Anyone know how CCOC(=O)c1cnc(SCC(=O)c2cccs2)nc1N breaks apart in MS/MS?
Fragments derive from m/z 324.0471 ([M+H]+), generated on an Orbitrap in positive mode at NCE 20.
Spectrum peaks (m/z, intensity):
110.9895	463
184.0173	27
212.0124	144
212.0488	71
240.0436	213
278.0054	21
296.0161	76
324.0472	999
